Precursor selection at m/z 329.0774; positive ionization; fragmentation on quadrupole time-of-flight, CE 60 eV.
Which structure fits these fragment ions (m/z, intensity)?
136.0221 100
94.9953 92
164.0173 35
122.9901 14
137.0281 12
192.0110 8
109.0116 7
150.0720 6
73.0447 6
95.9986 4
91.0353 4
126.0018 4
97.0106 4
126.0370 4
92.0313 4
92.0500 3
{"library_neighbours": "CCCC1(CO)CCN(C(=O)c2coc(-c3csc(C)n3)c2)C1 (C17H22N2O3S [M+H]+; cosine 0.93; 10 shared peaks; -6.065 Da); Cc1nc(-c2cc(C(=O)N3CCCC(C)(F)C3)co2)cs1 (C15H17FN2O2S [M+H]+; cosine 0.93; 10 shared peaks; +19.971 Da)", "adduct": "[M+H]+", "formula": "C14H14F2N2O3S", "fragments": "192.0110 C9H6NO2S+; 150.0720 C6H10F2NO+; 136.0221 C7H6NS+; 92.0313 C3H4F2N+; 91.0353 C4H5F2+; 73.0447 C4H6F+", "groups": "amide, alcohol, pyrrolidine, furan, thiazole", "smiles": "C(F)(F)C1(O)CCN(C(=O)c2coc(-c3csc(C)n3)c2)C1", "name": "3-(difluoromethyl)-1-[5-(2-methyl-1,3-thiazol-4-yl)furan-3-carbonyl]pyrrolidin-3-ol"}
